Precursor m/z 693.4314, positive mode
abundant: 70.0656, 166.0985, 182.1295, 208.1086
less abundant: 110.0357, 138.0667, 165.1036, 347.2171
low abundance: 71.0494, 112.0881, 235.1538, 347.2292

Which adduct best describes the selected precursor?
[2M+H]+
Uncharged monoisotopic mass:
346.2117
Write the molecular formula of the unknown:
C17H26N6O2
Fragment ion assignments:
208.1086 C10H14N3O2+; 166.0985 C8H12N3O+; 70.0656 C4H8N+
Structure, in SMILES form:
CC(C)Cn1cc(NC(=O)N2CCCC2c2noc(C(C)C)n2)cn1
MS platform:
Bruker timsTOF Pro 2
CE:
60 eV
CCS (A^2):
278.0
